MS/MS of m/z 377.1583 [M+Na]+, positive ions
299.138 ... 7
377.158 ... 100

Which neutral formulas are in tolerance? C19H22N4O3 (-0.3 ppm), C13H23N8O2P (+2.6 ppm), C13H28Cl2N6O (-3.1 ppm), C19H25ClF2N2 (+4.6 ppm); 27 CHNOPSFCl formulas within 5 ppm
Provide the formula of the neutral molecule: C19H22N4O3
Assigned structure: CC1CCCc2cc(-c3noc(C4CC(=O)N(C5CC5)C4)n3)c(=O)[nH]c21
Instrument: Orbitrap ID-X
Which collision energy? stepped or merged NCE 20/45/60
